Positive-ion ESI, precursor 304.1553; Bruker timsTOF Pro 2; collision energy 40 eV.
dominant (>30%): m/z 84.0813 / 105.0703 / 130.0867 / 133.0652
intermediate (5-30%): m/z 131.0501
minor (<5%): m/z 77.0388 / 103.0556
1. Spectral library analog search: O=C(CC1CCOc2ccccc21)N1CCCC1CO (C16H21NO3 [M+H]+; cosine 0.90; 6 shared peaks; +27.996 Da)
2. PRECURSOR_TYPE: [M+H]+
3. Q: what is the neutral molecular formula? C17H21NO4
4. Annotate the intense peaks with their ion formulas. 133.0652 C9H9O+; 131.0501 C9H7O+; 130.0867 C6H12NO2+; 105.0703 C8H9+; 84.0813 C5H10N+
5. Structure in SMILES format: O=C(O)C1CCCCN1C(=O)CC1CCOc2ccccc21
